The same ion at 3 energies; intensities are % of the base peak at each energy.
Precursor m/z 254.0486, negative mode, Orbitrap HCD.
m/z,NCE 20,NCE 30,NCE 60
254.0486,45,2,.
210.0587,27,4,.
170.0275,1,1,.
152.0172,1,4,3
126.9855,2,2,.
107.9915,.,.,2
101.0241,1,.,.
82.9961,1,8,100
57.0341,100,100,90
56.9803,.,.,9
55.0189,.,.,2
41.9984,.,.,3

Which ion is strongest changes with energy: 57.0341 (C3H5O-) at the low end, 82.9961 (C4H3S-) at the high end.
Precursor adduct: [M-H]-. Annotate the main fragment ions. 210.0587 C10H12NO2S-, 82.9961 C4H3S-, 57.0341 C3H5O-. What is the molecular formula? C11H13NO4S. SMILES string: O=C(O)CC1COCCN1C(=O)c1ccsc1.
